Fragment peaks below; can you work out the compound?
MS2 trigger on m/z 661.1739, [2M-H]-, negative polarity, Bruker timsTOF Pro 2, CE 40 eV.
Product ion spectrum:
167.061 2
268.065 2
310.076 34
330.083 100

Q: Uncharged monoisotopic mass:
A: 331.0903
Q: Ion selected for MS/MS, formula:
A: C30H27F2N10O2S2-
Q: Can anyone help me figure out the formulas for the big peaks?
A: 330.083 C15H13FN5OS-, 310.076 C15H12N5OS-
Q: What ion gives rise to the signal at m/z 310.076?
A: C15H12N5OS-
Q: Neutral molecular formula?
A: C15H14FN5OS
Q: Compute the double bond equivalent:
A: 11
Q: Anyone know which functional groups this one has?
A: amide; aniline nitrogen; benzene ring; thiophene; aryl fluoride
Q: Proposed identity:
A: N-[4-fluoro-3-({[3-(thiophen-2-yl)-1H-1,2,4-triazol-5-yl]methyl}amino)phenyl]acetamide
Q: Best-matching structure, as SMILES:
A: s1cccc1-c1n[nH]c(CNc2cc(NC(C)=O)ccc2F)n1
